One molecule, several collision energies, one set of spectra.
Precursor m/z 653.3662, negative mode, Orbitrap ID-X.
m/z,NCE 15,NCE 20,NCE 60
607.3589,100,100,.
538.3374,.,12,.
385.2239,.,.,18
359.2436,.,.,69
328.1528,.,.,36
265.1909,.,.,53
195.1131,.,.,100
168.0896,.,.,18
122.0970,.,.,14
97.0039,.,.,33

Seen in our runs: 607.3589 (C33H47N6O5-) tops the low-energy scan, 195.1131 (C10H15N2O2-) tops the high-energy scan.
1. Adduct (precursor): [M+HCOO]-
2. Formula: C33H48N6O5
3. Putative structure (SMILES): CCC(C)C(NC(=O)C(CC1CCCCC1)NC(=O)c1ccno1)C(=O)NCc1cccc(C(=O)N2CCC(CN)CC2)c1
